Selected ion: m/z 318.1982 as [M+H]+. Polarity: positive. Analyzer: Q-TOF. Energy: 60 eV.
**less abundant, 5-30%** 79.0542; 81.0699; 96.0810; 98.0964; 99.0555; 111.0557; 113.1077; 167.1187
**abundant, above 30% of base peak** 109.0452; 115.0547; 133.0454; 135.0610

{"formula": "C18H24FN3O", "groups": "tertiary amine; urea; benzene ring; pyrrolidine; aryl fluoride", "smiles": "CN1C2CCC1CN(C(=O)NC1CCc3c(F)cccc31)CC2"}
